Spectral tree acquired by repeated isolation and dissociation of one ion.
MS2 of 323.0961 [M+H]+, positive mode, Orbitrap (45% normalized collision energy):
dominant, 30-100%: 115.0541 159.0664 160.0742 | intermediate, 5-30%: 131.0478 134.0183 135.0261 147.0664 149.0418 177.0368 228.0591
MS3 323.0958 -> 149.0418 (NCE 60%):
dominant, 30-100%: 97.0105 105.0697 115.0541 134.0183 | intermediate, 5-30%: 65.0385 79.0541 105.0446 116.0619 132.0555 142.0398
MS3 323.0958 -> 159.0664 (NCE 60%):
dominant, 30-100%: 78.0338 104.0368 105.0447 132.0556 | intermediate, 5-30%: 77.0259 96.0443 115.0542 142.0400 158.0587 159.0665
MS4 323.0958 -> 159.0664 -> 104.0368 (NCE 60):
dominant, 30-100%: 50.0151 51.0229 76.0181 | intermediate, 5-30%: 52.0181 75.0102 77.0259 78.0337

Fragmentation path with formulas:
C17H15N4OS+ -(C8H6N4O)-> C9H9S+
C17H15N4OS+ -(C9H8OS)-> C8H7N4+
formula	C17H14N4OS
smiles	N(CC(c1ccsc1)c1ccco1)c1ncnc2ncccc12
